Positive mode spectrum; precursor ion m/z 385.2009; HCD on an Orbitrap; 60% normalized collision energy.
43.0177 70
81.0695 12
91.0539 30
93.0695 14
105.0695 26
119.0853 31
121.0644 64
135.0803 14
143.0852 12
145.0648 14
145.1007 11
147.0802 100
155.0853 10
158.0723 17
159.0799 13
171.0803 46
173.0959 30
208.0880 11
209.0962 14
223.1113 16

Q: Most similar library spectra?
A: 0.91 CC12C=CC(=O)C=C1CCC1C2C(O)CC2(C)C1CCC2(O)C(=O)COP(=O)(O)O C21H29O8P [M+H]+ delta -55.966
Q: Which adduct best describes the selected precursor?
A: [M+H-H2O]+
Q: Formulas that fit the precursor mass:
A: C23H30O6 (-0.1 ppm), C24H34OS2 (-2.3 ppm), C15H33F2N4O2PS (+3.0 ppm), C17H31F4N2O2P (-4.3 ppm), C13H31FN6O5S (-4.7 ppm); 45 CHNOPSFCl formulas within 5 ppm
Q: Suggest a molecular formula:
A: C23H30O6
Q: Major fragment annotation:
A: 147.0802 C10H11O+, 121.0644 C8H9O+, 43.0177 C2H3O+
Q: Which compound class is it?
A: Steroids and steroid derivatives / Pregnane steroids
Q: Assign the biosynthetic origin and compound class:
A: Terpenoids > Steroids
Q: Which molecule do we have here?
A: prednisolone acetate
Q: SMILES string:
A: CC(=O)OCC(=O)C1(O)CCC2C3CCC4=CC(=O)C=CC4(C)C3C(O)CC21C
Q: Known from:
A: Rehmannia glutinosa
